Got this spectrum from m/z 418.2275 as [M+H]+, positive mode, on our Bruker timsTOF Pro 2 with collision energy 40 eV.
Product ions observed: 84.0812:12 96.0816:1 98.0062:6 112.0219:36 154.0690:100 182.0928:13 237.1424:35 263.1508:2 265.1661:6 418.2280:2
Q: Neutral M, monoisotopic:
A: 417.2198
Q: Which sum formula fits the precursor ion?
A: C21H32N5O2S+
Q: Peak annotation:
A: 265.1661 C13H21N4O2+; 237.1424 C13H21N2S+; 182.0928 C8H12N3O2+; 154.0690 C8H12NS+; 112.0219 C5H6NS+; 98.0062 C4H4NS+; 84.0812 C5H10N+
Q: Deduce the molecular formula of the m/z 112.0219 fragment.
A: C5H6NS+
Q: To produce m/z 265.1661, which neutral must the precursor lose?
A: C8H11NS
Q: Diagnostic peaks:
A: 84.0812 = tetrahydropyridinium (piperidine type)
Q: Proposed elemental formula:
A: C21H31N5O2S
Q: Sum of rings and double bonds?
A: 9
Q: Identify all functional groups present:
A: alcohol; tertiary amine; aniline nitrogen; piperidine; pyrrolidine; thiazole
Q: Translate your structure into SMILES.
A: CC(C)Cc1ncc(CN2CCCC(n3ncc(N4CCC(O)C4)cc3=O)C2)s1
